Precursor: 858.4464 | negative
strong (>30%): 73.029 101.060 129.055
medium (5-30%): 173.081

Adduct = [M+HCOO]-
Formula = C41H67NO15
Np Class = Polyketides; Macrolides
Groups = ester; lactone; aldehyde; alcohol; methoxy; tertiary amine
Smiles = CCC(=O)OC1CC(=O)OC(C)CC=CC=CC(O)C(C)CC(CC=O)C(OC2OC(C)C(OC3CC(C)(O)C(OC(=O)CC)C(C)O3)C(N(C)C)C2O)C1OC
Name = Midecamycin
Instrument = Orbitrap ID-X
Collision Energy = 20% (normalized)
